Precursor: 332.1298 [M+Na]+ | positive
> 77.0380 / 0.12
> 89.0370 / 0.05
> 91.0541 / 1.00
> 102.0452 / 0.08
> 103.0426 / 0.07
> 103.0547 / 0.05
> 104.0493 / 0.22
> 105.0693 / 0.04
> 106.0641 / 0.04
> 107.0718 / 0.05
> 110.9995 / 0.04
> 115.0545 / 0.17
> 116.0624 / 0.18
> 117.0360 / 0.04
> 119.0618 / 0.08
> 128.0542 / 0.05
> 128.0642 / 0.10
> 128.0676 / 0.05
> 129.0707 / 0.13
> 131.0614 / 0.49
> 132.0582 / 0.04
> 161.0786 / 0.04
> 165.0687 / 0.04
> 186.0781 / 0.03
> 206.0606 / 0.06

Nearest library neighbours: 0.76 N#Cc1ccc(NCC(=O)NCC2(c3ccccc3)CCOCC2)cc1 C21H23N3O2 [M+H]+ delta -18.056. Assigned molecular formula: C16H23NO3S. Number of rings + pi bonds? 6. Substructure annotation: amide; sulfone; benzene ring; pyrrolidine. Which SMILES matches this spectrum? Cc1ccccc1C1CC(C)N(C(=O)CCS(C)(=O)=O)C1. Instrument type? Bruker timsTOF Pro 2. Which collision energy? 60 eV. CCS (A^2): 185.1.
